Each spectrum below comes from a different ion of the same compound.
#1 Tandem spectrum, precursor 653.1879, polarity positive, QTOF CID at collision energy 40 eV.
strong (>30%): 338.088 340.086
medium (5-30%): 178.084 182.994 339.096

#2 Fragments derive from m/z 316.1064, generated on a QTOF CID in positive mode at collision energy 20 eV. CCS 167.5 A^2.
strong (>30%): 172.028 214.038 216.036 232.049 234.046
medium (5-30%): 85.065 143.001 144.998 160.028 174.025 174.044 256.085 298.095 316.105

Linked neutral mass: 315.0993 from 653.1879 as [2M+Na]+; 315.0991 from 316.1064 as [M+H]+
Candidate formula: C13H18ClN3O4
For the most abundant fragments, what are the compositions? from the [M+H]+ precursor, 298.095 C13H17ClN3O3+, 232.049 C8H11ClN3O3+, 214.038 C8H9ClN3O2+, 172.028 C6H7ClN3O+, 143.001 C5H4ClN2O+
In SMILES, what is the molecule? Cn1cc(Cl)c(C(=O)N(CCC(=O)O)C2CCOCC2)n1
